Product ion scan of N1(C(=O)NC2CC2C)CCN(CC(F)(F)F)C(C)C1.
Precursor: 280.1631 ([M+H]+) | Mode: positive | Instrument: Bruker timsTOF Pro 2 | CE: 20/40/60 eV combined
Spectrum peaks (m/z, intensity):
98.084  4, 106.046  13, 120.063  3, 126.054  19, 140.069  6, 153.063  7, 164.068  3, 167.080  14, 180.089  3, 181.094  5, 183.110  70, 209.090  100
CCS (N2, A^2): 160.9
